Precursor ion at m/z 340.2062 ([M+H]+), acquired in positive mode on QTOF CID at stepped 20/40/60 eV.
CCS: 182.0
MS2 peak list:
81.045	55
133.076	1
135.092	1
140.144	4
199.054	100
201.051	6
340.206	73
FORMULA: C17H29N3O2S
SMILES: C1(CC(C)(C)C)CCCN1Cc1cnn(C2CCS(=O)(=O)C2)c1
NAME: 3-(4-{[2-(2,2-dimethylpropyl)pyrrolidin-1-yl]methyl}-1H-pyrazol-1-yl)-1lambda6-thiolane-1,1-dione
